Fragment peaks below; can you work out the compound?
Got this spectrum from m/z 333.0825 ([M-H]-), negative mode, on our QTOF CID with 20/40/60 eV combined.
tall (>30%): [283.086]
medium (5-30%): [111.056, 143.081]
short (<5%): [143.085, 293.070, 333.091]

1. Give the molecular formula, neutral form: C14H17ClF2N2O3
2. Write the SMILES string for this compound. COC1CNC(C(=O)NCc2cc(Cl)ccc2OC(F)F)C1
